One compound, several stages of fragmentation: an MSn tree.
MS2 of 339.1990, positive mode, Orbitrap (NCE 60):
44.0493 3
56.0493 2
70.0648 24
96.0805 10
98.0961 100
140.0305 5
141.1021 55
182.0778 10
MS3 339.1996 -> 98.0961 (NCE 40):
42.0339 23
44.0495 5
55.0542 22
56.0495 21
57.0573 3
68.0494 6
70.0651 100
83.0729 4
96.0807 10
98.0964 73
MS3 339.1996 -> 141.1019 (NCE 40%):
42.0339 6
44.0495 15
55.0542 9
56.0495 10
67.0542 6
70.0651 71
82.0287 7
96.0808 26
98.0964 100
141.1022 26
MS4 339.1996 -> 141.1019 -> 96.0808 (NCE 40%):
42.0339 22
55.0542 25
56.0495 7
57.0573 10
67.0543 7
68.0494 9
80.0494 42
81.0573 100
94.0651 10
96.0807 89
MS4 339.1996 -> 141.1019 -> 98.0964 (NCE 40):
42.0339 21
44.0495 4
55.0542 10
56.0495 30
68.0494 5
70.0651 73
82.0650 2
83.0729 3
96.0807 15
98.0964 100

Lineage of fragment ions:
C17H25F2N4O+ -(C11H13F2N3O)-> C6H12N+
C17H25F2N4O+ -(C10H12F2N2)-> C7H13N2O+ -(CH3NO)-> C6H10N+
C17H25F2N4O+ -(C10H12F2N2)-> C7H13N2O+ -(CHNO)-> C6H12N+
Adduct: [M+H]+
Formula: C17H24F2N4O
Smiles: CN1CCCC1CNC(=O)NC1CCN(c2ccc(F)cc2F)C1
